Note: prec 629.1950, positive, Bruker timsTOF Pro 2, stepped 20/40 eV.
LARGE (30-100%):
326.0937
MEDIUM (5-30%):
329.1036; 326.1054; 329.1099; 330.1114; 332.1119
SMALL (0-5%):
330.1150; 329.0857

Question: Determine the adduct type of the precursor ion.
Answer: [2M+Na]+
Question: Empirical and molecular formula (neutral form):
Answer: C15H17N3O2S
Question: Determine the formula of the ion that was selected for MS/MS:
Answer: C30H34N6NaO4S2+
